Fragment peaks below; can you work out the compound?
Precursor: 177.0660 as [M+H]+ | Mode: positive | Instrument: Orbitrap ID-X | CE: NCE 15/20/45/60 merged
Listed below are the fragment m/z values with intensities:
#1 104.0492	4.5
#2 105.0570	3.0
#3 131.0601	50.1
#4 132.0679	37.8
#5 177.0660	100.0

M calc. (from [M+H]+): 177.0660 - 1.0073 = 176.0587 Da
Of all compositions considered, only C9H8N2O2 agrees within 5 ppm (error +0.8 ppm, RDBE 7).
Which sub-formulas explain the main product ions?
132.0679 C8H8N2+, loss of CHO2
131.0601 C8H7N2+, loss of formic acid (or H2O + CO) (CH2O2)
The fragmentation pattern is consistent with O=C(O)Cc1ccc2nc[nH]c2c1, formula C9H8N2O2.
